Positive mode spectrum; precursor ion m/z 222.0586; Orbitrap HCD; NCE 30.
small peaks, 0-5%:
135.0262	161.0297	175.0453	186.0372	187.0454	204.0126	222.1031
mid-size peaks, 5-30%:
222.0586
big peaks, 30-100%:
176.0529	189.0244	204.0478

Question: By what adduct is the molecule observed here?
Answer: [M+H]+
Question: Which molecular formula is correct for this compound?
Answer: C11H11NO2S
Question: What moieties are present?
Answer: carboxylic acid, thiophene
Question: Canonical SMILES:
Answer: c1csc(C(=O)O)c1-n1c(C)ccc1C
Question: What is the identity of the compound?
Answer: 3-(2,5-dimethyl-1H-pyrrol-1-yl)thiophene-2-carboxylic acid
